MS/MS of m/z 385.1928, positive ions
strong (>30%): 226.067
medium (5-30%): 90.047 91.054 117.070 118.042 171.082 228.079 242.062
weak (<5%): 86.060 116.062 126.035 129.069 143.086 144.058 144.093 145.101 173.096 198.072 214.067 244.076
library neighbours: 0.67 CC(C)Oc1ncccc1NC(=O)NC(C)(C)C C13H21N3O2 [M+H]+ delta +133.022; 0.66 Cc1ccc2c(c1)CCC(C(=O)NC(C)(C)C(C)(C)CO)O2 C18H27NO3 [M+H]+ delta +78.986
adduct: [M+H]+
formula: C22H25FN2O3
fragments: 242.062 C14H9FNO2+; 226.067 C14H9FNO+; 214.067 C13H9FNO+; 198.072 C13H9FN+; 126.035 C6H5FNO+; 117.070 C9H9+; 91.054 C7H7+; 90.047 C7H6+
smiles: O=C(Nc1cc(F)ccc1OCC1CC1)c1ccc(CN2CCOCC2)cc1
instrument: Bruker timsTOF Pro 2
collision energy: 40 eV
ccs: 207.1
